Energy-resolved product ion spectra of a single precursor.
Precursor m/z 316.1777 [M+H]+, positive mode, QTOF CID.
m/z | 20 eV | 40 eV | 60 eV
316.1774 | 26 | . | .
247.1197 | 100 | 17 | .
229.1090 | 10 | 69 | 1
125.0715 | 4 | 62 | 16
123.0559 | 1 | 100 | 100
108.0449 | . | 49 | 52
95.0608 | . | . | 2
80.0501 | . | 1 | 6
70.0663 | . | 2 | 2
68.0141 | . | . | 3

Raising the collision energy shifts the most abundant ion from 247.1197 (C12H15N4O2+) to 123.0559 (C6H7N2O+).
{"fragments": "247.1197 C12H15N4O2+, 229.1090 C12H13N4O+, 125.0715 C6H9N2O+, 123.0559 C6H7N2O+, 108.0449 C6H6NO+", "formula": "C16H21N5O2", "name": "3,4-dimethyl-N-{[4-(pyrrolidin-3-yloxy)pyridin-2-yl]methyl}-1H-pyrazole-5-carboxamide", "smiles": "c1(C)n[nH]c(C(=O)NCc2cc(OC3CCNC3)ccn2)c1C"}
